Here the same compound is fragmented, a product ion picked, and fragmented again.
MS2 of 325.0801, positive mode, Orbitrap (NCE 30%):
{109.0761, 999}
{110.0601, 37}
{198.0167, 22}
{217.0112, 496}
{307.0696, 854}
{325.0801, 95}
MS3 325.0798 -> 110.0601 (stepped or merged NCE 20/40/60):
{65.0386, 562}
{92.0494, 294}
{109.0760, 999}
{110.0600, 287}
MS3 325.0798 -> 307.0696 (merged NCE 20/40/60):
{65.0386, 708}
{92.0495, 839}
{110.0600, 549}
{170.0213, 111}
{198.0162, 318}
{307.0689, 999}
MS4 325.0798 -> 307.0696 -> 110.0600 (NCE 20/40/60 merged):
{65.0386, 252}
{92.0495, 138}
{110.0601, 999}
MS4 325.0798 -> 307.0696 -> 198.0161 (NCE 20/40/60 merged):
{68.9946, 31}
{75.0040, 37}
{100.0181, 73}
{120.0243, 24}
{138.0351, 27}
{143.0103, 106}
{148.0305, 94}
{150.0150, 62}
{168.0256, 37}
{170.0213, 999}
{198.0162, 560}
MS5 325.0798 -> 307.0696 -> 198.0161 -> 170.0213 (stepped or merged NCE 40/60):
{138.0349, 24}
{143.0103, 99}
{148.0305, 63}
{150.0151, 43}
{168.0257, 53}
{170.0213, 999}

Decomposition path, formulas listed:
C15H12F3N2O3+ -(H2O)-> C15H10F3N2O2+ -(C6H7NO)-> C9H3F3NO+ -(CO)-> C8H3F3N+
1. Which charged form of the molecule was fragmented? [M+H]+
2. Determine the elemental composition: C15H11F3N2O3
3. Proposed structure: c1ccc(NC(=O)c2ccc(C(F)(F)F)cc2C(=O)O)nc1C
